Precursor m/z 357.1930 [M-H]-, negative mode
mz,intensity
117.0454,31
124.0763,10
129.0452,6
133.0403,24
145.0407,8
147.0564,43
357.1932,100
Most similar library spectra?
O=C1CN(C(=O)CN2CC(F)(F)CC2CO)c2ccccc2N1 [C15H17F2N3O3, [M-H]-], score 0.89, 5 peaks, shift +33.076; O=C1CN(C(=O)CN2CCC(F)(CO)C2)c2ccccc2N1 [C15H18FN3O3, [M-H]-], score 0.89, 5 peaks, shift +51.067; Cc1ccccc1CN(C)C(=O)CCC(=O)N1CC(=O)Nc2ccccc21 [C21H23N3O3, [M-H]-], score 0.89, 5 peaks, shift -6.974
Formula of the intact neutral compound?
C19H26N4O3
Elemental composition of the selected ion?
C19H25N4O3-
Structural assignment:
CCCNC(=O)C1CCCN(CC(=O)N2CC(=O)Nc3ccccc32)C1
Instrument:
Bruker timsTOF Pro 2
Which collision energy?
20/40/60 eV combined
CCS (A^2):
190.5
